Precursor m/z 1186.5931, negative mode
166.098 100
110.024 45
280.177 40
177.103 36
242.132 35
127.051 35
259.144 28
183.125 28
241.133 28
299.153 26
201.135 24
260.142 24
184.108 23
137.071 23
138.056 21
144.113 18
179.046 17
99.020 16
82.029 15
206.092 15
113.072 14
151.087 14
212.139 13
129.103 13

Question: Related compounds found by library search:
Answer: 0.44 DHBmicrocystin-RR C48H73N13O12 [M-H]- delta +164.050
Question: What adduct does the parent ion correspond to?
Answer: [M-H]-
Question: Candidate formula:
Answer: C54H85N13O15S
Question: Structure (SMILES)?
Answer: CCC(C)C(NC(=O)C(Cc1ccccc1)NC(=O)C(C)NC(=O)C(CC(=O)O)NC(=O)C(CCCCN)NC(=O)C(CO)NC(=O)C1CCCN1C(=O)C1CCC(=O)N1)C(=O)NCC(=O)NC(CC(C)C)C(=O)NC(CCSC)C(N)=O
Question: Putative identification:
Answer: Eledoisin
Question: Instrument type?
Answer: Orbitrap ID-X
Question: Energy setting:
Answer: NCE 60%
